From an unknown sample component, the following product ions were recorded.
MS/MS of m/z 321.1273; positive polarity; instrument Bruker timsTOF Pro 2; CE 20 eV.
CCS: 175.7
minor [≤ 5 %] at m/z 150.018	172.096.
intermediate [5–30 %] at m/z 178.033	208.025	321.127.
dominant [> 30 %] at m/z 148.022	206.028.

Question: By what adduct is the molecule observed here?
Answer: [M+H]+
Question: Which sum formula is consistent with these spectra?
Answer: C16H20N2O3S
Question: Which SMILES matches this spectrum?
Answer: CCC1CN(C(=O)COCc2nc3ccccc3s2)CCO1
